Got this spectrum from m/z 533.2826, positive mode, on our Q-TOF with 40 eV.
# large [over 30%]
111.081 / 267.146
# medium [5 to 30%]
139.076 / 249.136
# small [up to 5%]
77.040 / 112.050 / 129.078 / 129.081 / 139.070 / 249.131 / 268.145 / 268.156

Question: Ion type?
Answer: [2M+H]+
Question: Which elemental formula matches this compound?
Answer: C12H18N4O3
Question: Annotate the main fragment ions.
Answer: 267.146 C12H19N4O3+, 249.136 C12H17N4O2+, 139.076 C8H11O2+, 111.081 C7H11O+
Question: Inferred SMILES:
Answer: CC1(C(=O)NCCc2n[nH]c(=O)[nH]2)CC2CCC1O2
